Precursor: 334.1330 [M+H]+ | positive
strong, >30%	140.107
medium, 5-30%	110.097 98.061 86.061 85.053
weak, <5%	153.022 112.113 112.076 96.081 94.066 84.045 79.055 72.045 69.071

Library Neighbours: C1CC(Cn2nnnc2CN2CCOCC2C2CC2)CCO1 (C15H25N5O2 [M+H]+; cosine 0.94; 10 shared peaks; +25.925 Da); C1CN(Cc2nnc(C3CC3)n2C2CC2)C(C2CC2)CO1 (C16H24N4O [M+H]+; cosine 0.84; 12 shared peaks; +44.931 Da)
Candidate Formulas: C17H20ClN3O2 (+4.0 ppm), C12H20FN5O3S (-4.1 ppm), C12H18ClF2N7 (-6.9 ppm), C11H19N5O7 (-8.2 ppm); 56 CHNOPSFCl formulas within 10 ppm
Formula: C17H20ClN3O2
Precursor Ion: C17H21ClN3O2+
Fragments: 140.107 C8H14NO+; 110.097 C7H12N+; 98.061 C5H8NO+; 86.061 C4H8NO+; 85.053 C4H7NO+
Groups: tertiary amine, benzene ring, morpholine, aryl chloride
Smiles: Clc1cccc(-c2noc(CCN3CCOCC3C3CC3)n2)c1
Name: 4-{2-[3-(3-chlorophenyl)-1,2,4-oxadiazol-5-yl]ethyl}-3-cyclopropylmorpholine
Instrument: Bruker timsTOF Pro 2
Collision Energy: 40 eV
Ccs: 178.9
